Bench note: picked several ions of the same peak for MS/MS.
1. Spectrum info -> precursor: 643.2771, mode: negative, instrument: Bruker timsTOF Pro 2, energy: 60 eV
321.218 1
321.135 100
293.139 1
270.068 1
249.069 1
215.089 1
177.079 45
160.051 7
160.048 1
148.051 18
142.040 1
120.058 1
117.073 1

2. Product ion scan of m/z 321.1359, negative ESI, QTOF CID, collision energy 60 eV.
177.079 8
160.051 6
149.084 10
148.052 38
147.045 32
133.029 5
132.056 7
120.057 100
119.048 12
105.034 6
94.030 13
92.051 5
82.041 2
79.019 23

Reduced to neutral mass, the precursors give 322.1422 from 643.2771 as [2M-H]-, 322.1432 from 321.1359 as [M-H]-.
State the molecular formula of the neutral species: C18H18N4O2
Main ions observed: from the [2M-H]- precursor, 321.135 C18H17N4O2-, 177.079 C8H9N4O-, 160.051 C8H6N3O-, 148.051 C7H6N3O-
SMILES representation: O=C(NCCc1nnc(-c2ccco2)[nH]1)C1CC1c1ccccc1
